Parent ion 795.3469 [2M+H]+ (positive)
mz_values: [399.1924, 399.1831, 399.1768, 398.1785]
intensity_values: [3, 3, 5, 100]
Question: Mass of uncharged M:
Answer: 397.1714
Question: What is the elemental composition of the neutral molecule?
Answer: C21H21F2N5O
Question: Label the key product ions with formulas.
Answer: 398.1785 C21H22F2N5O+
Question: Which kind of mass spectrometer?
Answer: Bruker timsTOF Pro 2
Question: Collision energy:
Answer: 40 eV
Question: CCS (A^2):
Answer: 284.6
